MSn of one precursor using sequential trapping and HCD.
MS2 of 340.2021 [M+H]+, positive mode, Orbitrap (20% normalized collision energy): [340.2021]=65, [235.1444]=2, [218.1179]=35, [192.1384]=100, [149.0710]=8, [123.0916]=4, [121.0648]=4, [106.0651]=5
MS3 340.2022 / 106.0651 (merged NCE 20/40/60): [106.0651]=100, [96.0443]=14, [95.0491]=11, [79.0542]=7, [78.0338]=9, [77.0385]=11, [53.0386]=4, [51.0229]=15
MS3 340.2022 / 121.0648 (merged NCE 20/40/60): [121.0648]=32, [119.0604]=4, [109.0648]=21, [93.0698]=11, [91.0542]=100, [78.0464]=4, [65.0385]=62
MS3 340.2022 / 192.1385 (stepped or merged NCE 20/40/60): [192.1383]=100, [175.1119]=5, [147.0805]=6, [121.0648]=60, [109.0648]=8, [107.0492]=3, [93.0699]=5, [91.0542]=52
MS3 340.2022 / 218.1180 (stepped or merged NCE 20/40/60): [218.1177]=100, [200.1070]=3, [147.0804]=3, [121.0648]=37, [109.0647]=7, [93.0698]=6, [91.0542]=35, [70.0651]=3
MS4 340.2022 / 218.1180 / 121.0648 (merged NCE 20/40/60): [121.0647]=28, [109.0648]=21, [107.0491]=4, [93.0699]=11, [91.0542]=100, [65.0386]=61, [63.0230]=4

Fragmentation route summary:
C20H26N3O2+, minus C13H18N2O2 gives C7H8N+
C20H26N3O2+, minus C12H17N3O gives C8H9O+
C20H26N3O2+, minus C8H8N2O gives C12H18NO+
C20H26N3O2+, minus C7H10N2 gives C13H16NO2+, minus C5H7NO gives C8H9O+
formula: C20H25N3O2
smiles: COc1ccccc1CC1CCCN1C(=O)NCCc1cccnc1
